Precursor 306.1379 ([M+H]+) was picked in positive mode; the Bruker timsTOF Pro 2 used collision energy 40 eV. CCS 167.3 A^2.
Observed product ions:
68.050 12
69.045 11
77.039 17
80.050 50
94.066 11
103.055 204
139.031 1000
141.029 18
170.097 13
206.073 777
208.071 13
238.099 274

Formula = C16H20ClN3O
Groups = methoxy; tertiary amine; benzene ring; pyrrolidine; imidazole; aryl chloride
Smiles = COC1CC(c2ncc[nH]2)N(CCc2cccc(Cl)c2)C1
